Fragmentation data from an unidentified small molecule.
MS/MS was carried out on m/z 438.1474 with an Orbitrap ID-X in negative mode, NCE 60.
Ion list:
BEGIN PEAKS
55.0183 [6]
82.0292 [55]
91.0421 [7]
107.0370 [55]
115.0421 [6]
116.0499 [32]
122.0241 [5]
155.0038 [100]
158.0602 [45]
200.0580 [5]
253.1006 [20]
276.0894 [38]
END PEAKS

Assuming [M-H]-, what neutral mass results? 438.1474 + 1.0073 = 439.1547 Da.
Mass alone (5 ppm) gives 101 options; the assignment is C23H25N3O4S, error -4.3 ppm, RDBE 13.
Candidate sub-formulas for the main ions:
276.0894 C17H12N2O2-, loss of C6H12NO2S
253.1006 C12H17N2O2S-, loss of C11H7NO2
155.0038 C6H5NO2S-, loss of C17H19N2O2
116.0499 C8H6N-, loss of C15H18N2O4S
115.0421 C8H5N-, loss of C15H19N2O4S
91.0421 C6H5N-, loss of C17H19N2O4S
82.0292 C4H4NO-, loss of C19H20N2O3S
Compound: Cc1onc(-c2ccccc2)c1C(=O)Nc1ccc(S(=O)(=O)N2CCC(C)CC2)cc1; Formula: C23H25N3O4S
